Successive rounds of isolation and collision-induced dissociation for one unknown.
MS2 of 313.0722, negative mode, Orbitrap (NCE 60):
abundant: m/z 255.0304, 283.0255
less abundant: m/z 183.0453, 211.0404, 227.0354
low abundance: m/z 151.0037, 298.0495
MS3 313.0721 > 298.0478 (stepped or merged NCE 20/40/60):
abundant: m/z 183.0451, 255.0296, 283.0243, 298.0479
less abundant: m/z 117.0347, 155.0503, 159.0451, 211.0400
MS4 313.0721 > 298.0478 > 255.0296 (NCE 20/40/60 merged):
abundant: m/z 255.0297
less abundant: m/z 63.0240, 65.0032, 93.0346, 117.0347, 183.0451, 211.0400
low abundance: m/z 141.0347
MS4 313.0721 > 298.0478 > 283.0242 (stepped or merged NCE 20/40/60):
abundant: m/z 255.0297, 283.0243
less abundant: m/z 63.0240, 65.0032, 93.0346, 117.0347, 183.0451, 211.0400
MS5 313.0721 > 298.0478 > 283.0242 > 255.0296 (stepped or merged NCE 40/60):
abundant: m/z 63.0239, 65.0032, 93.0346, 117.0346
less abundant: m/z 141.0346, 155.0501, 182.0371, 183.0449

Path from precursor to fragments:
C17H13O6- -(CH3)-> C16H10O6- -(C2H3O)-> C14H7O5-
C17H13O6- -(CH3)-> C16H10O6- -(CH3)-> C15H7O6- -(CO)-> C14H7O5-
ADDUCT: [M-H]-
FORMULA: C17H14O6
CLASS: Flavonoids
SMILES: c1c(OC)cc2oc(-c3ccc(O)cc3)c(OC)c(=O)c2c1O
NAME: Kumatakenin
